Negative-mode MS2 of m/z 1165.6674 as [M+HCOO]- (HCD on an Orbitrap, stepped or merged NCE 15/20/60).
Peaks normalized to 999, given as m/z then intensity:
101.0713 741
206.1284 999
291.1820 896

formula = C62H84N14O6
precursor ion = C63H85N14O8-
groups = amide, lactam, secondary amine, benzene ring, pyrrolidine
smiles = CNC(C)C(=O)NC1CCCCC2CCC(C(=O)NC(c3ccccc3)c3cn(CCCCc4ccc(CCCCn5cc(C(NC(=O)C6CCC7CCCCC(NC(=O)C(C)NC)C(=O)N76)c6ccccc6)nn5)cc4)nn3)N2C1=O
